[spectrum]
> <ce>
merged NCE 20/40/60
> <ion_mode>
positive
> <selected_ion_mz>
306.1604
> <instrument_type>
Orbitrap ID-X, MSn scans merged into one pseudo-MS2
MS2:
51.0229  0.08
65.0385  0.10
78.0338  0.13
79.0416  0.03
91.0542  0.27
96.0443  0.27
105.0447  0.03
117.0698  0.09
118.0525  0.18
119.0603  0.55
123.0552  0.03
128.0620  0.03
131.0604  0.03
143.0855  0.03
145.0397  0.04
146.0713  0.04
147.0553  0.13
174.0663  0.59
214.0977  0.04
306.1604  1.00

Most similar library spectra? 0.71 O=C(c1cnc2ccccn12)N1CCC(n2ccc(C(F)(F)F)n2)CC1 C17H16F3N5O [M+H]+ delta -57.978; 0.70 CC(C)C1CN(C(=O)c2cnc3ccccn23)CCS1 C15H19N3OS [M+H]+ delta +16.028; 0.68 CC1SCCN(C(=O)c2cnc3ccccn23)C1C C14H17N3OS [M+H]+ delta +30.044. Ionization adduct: [M+H]+. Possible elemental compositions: C19H19N3O (+1.0 ppm), C11H20F5N3O (+1.5 ppm), C16H20FN3O2 (-2.7 ppm), C8H22ClF2N7O (-3.7 ppm), C18H24ClNO (-5.0 ppm); 12 CHNOPSFCl formulas within 5 ppm. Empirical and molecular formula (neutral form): C19H19N3O. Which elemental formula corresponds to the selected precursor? C19H20N3O+. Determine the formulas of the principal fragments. 174.0663 C9H8N3O+; 119.0603 C7H7N2+; 96.0443 C5H6NO+. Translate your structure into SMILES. O=C(c1cnc2ccccn12)N1CCC(Cc2ccccc2)C1.
